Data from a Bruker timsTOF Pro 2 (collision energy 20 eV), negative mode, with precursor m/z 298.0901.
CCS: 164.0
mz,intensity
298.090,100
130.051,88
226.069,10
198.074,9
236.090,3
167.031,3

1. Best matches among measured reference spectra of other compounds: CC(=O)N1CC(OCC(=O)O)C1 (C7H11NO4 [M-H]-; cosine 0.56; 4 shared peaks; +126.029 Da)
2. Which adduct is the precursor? [M-H]-
3. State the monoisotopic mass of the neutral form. 299.0969
4. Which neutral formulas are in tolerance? C14H15F2NO4 (+1.5 ppm), C12H17F4NOS (+2.3 ppm), C10H14FN7OS (+3.1 ppm), C12H14F5NO2 (+9.7 ppm); 39 CHNOPSFCl formulas within 10 ppm
5. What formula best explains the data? C14H15F2NO4
6. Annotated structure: O=C(O)C1CC(O)CN1C(=O)CCc1ccc(F)c(F)c1
